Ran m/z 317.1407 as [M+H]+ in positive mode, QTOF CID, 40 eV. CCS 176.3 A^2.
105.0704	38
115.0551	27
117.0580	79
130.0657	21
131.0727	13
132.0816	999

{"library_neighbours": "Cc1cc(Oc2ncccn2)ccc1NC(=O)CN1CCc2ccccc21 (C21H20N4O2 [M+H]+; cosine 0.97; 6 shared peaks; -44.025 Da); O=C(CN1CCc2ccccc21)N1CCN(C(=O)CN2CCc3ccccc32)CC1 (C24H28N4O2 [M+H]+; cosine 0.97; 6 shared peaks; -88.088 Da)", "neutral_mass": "316.1324", "formula": "C19H16N4O", "precursor_ion": "C19H17N4O+", "smiles": "N#CCn1c(CN2CCc3ccccc32)nc2ccccc2c1=O"}
